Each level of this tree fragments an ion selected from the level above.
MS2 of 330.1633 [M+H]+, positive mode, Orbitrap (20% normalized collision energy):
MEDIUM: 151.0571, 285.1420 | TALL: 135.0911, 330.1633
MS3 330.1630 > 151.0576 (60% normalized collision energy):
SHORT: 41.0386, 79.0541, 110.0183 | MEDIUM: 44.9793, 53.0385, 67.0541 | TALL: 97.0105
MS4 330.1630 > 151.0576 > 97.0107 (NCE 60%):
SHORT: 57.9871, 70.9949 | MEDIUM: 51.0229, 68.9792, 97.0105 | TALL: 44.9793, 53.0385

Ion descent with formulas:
C18H24N3OS+ -(C9H13N3O)-> C9H11S+ -(C4H6)-> C5H5S+
What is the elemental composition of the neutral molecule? C18H23N3OS. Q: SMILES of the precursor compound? Cn1nc(CNC(=O)C2(c3cccs3)CCCC2)cc1C1CC1.
